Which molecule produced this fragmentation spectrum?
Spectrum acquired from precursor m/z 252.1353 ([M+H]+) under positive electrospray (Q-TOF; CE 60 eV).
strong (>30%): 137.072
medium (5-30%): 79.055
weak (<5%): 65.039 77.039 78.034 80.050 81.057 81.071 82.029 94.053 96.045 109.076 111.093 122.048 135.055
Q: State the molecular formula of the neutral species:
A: C12H17N3O3
Q: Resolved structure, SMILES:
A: Cc1nn(C)c(C)c1C(=O)N1CCC(C(=O)O)C1
